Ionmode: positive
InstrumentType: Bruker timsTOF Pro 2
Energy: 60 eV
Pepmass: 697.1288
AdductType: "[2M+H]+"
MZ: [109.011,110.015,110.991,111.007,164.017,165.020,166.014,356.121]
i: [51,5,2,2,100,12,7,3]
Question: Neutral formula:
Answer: C16H16N2O3S2
Question: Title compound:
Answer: 4-methanesulfonyl-2-methyl-N-{[5-(thiophen-2-yl)-1,3-oxazol-2-yl]methyl}aniline
Question: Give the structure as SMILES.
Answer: Cc1cc(S(C)(=O)=O)ccc1NCc1ncc(-c2cccs2)o1
